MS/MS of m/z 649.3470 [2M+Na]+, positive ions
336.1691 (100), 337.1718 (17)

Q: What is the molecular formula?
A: C18H23N3O2
Q: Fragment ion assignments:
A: 336.1691 C18H23N3NaO2+
Q: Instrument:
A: Bruker timsTOF Pro 2
Q: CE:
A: 20 eV
Q: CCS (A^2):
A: 244.0
